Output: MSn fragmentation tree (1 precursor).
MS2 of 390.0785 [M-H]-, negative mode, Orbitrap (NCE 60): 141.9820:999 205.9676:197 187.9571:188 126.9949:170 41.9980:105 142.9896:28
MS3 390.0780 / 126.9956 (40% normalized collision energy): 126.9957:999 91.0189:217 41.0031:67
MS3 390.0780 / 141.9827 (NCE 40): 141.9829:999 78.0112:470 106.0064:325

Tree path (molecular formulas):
C16H21ClNO6S-, minus C10H17NO5S gives C6H4ClO-
{"formula": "C16H22ClNO6S", "smiles": "COCC(C)Oc1ccc(Cl)cc1S(=O)(=O)NC(=O)C1CCCOC1"}
